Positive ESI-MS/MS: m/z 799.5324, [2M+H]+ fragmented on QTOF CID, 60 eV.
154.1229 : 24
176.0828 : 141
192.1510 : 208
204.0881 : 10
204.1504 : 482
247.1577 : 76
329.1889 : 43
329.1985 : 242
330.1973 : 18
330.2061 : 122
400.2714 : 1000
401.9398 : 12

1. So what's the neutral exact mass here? 399.2634
2. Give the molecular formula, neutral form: C22H33N5O2
3. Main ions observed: 400.2714 C22H34N5O2+; 329.1985 C18H25N4O2+; 204.1504 C12H18N3+; 192.1510 C11H18N3+; 176.0828 C9H10N3O+
4. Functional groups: tertiary amine, urea, pyridine, piperazine, pyrrolidine
5. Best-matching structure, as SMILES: CCN1CCN(c2ccc(CNC(=O)N3CC4(CCC4)C4COCC43)cn2)CC1
